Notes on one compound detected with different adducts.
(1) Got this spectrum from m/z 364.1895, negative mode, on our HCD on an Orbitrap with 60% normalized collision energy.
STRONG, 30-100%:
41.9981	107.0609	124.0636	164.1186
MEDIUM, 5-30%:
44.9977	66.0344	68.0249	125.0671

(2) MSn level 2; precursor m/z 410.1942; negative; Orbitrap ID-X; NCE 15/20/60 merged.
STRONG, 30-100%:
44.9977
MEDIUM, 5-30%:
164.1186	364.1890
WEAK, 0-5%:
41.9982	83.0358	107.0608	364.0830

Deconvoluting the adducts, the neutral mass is 365.1968 from 364.1895 as [M-H]-, 365.1960 from 410.1942 as [M+HCOO]-.
formula	C19H23N7O
fragments	from the [M-H]- precursor, 164.1186 C9H14N3-; 107.0609 C6H7N2-; 68.0249 C2H2N3-; 66.0344 C4H4N-; 41.9981 CNO-
smiles	Cc1[nH]ncc1C1CCN(C(=O)Nc2cccc(-c3ncn(C)n3)c2)CC1
